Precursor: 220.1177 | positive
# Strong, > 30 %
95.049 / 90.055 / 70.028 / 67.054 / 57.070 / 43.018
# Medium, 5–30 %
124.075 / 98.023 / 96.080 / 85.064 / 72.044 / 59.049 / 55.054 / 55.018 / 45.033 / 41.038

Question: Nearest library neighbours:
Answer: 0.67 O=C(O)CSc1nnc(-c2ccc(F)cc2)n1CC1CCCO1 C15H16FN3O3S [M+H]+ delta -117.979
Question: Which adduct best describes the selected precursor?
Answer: [M+H]+
Question: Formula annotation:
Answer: C9H17NO5
Question: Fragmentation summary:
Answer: 70.028 C3H4NO+, 67.054 C5H7+, 43.018 C2H3O+
Question: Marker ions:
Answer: 57.070 = butyl cation
Question: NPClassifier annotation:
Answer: Amino acids and Peptides / Small peptides
Question: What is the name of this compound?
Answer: pantothenic acid
Question: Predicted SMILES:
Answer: OC(C(=O)NCCC(=O)O)C(C)(C)CO
Question: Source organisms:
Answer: Caenorhabditis elegans
Question: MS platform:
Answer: Orbitrap ID-X
Question: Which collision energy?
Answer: NCE 60%
